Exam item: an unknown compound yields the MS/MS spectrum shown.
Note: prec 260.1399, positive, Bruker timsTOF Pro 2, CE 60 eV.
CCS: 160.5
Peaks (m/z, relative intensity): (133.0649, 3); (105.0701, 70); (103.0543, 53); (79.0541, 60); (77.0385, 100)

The [M+H]+ assignment implies a neutral mass of 260.1399 - 1.0073 = 259.1326 Da.
Within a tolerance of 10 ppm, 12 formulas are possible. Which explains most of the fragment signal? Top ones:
C14H17N3O2 +2.1 ppm, 100%
C11H18FN3O3 -2.3 ppm, 80%
C9H18ClN7 +5.4 ppm, 81%
C7H14FN9O +8.1 ppm, 100%
Parsimony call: C14H17N3O2 (+2.1 ppm, RDBE 8) beats C7H14FN9O, which covers the fragments equally but needs more heteroatom kinds.
Candidate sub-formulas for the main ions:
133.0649 C9H9O+, loss of C5H9N3O
105.0701 C8H9+, loss of C6H9N3O2
103.0543 C8H7+, loss of C6H11N3O2
77.0385 C6H5+, loss of C8H13N3O2; phenyl
Fragment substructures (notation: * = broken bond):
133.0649 *C(=O)c1cc(C)cc(C)c1
105.0701 *c1cc(C)cc(C)c1
103.0543 *c1cc(C)cc(C)c1
Annotation: Cc1cc(C)cc(C(=O)N(C)CCc2ncon2)c1, C14H17N3O2
